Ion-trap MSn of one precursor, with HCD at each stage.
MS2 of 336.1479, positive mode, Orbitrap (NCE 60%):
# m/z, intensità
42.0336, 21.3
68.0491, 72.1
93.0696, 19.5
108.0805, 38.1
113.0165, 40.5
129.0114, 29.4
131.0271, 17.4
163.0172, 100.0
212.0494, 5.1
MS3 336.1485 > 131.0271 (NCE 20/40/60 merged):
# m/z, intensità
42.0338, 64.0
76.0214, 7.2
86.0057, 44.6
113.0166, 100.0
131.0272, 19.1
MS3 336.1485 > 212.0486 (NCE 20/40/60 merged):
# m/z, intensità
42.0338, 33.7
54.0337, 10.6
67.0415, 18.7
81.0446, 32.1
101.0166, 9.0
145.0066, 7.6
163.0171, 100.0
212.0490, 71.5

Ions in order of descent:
C15H22N5O2S+ -(C7H12N2)-> C8H10N3O2S+
{"adduct": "[M+H]+", "formula": "C15H21N5O2S", "smiles": "Cc1cnn(C2CC3CCC(C2)N3S(=O)(=O)c2cn(C)cn2)c1"}
